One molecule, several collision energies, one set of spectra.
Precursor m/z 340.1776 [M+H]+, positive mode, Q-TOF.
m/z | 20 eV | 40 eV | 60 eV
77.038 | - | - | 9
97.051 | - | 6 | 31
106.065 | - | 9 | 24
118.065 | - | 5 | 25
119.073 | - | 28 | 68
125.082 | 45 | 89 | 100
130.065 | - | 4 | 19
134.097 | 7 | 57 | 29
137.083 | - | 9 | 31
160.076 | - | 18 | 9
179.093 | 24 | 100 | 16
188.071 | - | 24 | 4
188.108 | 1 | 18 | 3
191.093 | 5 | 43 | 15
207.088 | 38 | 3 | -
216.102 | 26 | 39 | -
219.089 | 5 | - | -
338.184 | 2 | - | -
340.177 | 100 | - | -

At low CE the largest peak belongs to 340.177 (C18H22N5O2+); by high CE, 125.082 (C5H9N4+) is largest.
1. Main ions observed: 216.102 C13H14NO2+, 207.088 C9H11N4O2+, 191.093 C9H11N4O+, 188.108 C12H14NO+, 188.071 C11H10NO2+, 179.093 C8H11N4O+, 160.076 C10H10NO+, 137.083 C6H9N4+
2. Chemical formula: C18H21N5O2
3. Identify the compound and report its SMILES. CCc1ccccc1N1CC(C(=O)N2CCCn3ncnc32)CC1=O
